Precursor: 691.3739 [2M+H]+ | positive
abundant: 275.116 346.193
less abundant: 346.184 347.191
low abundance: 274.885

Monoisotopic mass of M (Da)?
345.1841
What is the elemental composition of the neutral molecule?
C22H23N3O
Double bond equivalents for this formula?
13
Structure, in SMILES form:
Cc1cc(C(=O)N2CCCC2)ccc1NCc1cnc2ccccc2c1
Instrument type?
Bruker timsTOF Pro 2
CE:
40 eV
Collision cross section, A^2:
253.2
